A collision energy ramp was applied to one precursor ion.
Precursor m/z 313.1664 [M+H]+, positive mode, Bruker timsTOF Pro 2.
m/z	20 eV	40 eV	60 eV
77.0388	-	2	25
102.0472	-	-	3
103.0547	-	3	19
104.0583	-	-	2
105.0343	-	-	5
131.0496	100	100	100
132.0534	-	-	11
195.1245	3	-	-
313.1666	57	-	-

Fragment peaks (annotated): 131.0496 C9H7O+; 103.0547 C8H7+; 77.0388 C6H5+
Elemental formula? C17H20N4O2
Putative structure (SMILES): CCn1cnnc1C1CN(Cc2cc3ccccc3o2)CCO1
